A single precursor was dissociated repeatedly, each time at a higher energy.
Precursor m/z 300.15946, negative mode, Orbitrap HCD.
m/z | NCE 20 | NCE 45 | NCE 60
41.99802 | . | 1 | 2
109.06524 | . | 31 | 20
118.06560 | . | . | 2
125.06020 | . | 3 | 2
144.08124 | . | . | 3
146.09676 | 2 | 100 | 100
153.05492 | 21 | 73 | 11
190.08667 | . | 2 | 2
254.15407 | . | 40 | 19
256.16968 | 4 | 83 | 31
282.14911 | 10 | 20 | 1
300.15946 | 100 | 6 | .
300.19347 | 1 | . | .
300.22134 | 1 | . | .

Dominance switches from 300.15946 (C18H22NO3-) to 146.09676 (C10H12N-) across the collision energy range.
- What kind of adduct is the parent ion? [M-H]-
- Which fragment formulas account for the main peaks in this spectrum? 282.14911 C18H20NO2-, 256.16968 C17H22NO-, 254.15407 C17H20NO-, 153.05492 C8H9O3-, 146.09676 C10H12N-, 109.06524 C7H9O-
- Which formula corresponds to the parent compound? C18H23NO3
- Proposed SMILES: O=C(O)C1CCCCC1C(=O)Nc1ccc2c(c1)CCCC2
